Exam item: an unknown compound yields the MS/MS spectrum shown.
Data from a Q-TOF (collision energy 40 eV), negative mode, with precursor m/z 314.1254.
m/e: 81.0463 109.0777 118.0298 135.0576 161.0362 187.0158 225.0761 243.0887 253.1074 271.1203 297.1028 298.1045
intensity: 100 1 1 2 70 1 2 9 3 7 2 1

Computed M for [M-H]-: 314.1254 + 1.0073 = 315.1327
34 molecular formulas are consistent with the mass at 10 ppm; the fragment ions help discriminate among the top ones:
C10H18ClN9O +1.2 ppm, 97%
C15H17N5O3 -1.5 ppm, 100%
C9H18N9O2P +1.8 ppm, 99%
C10H20F3N5OS -4.4 ppm, 98%
C13H22N3O4P -6.7 ppm, 99%
Of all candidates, C15H17N5O3 explains the product ions best (-1.5 ppm, RDBE 10).
How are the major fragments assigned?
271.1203 C14H15N4O2-, loss of isocyanic acid (CHNO)
243.0887 C12H11N4O2-, loss of C3H5NO
161.0362 C8H5N2O2-, loss of C7H11N3O
81.0463 C4H5N2-, loss of C11H11N3O3
Fragment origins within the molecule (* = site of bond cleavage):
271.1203 *NC(=O)c1cccc(NC(=O)c2cc(C)nn2CC)c1
243.0887 *NC(=O)c1cccc(NC(=O)c2cc(C)nn2*)c1
161.0362 *c1cccc(C(=O)NC(N)=O)c1
81.0463 *c1cc(C)nn1*
Annotation: CCn1nc(C)cc1C(=O)Nc1cccc(C(=O)NC(N)=O)c1, C15H17N5O3
